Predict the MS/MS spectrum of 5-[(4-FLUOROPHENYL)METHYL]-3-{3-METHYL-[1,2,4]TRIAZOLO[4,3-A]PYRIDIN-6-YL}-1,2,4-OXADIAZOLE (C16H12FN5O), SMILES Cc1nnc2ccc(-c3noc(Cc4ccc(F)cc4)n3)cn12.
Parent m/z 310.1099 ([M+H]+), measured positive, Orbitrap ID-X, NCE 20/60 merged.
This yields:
s (above 30% of base peak): [109.0446 [C7H6F+], 159.0663, 310.1098 [C16H13FN5O+]]
m (5-30%): [118.0398 [C6H4N3+], 133.0506, 134.0346, 175.0613]
w (below 5%): [106.0397, 174.0774 [C8H8N5+]]
